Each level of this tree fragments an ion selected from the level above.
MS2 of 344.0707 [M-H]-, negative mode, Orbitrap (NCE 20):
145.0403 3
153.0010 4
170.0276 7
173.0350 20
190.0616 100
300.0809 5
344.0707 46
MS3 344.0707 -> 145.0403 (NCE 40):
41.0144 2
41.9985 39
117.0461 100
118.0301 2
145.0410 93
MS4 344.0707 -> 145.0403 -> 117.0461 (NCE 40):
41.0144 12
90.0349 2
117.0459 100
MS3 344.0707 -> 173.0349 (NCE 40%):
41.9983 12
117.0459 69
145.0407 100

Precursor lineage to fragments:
C16H14N3O4S- -(C8H9NO3S)-> C8H5N2O- -(CO)-> C7H5N2-
C16H14N3O4S- -(C7H9NO2S)-> C9H5N2O2-
Q: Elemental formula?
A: C16H15N3O4S
Q: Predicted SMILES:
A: O=C(O)CC(NC(=O)Cn1c(=O)[nH]c2ccccc21)c1cccs1
